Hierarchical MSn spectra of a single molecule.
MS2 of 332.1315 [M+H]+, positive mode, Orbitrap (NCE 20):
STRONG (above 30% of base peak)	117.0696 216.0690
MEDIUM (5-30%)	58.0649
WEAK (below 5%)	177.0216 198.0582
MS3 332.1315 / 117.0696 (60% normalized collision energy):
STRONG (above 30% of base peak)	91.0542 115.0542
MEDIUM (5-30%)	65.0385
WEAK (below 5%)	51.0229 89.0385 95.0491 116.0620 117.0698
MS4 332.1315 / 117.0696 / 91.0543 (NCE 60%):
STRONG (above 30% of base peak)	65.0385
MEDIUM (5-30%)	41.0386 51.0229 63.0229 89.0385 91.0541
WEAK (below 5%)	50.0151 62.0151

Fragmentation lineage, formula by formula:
C18H22NO3S+, minus C9H13NO3S gives C9H9+, minus C2H2 gives C7H7+
Question: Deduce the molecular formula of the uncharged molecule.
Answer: C18H21NO3S
Question: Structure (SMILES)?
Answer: C=CCN(C(=O)CC1C=CS(=O)(=O)C1)C1CCc2ccccc21
